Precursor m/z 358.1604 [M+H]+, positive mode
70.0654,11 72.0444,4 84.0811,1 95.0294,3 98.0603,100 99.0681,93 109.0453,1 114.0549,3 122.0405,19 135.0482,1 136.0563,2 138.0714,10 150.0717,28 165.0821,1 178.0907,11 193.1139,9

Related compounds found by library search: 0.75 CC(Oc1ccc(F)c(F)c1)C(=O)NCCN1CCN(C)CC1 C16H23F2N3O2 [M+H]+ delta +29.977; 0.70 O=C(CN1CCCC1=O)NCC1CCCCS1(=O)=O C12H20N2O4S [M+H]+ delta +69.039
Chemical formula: C16H24FN3O3S
Connectivity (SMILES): CC(C(=O)NCCN1CCN(c2ccc(F)cc2)CC1)S(C)(=O)=O
Give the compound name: N-{2-[4-(4-fluorophenyl)piperazin-1-yl]ethyl}-2-methanesulfonylpropanamide
MS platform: Bruker timsTOF Pro 2
Collision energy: 60 eV
Collision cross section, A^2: 181.8
